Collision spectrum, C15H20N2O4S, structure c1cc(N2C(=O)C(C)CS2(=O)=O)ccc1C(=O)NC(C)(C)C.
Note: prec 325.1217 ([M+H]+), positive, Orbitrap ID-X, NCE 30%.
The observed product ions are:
**S (> 30 %)** 269.059
**M (5–30 %)** 252.032 226.053
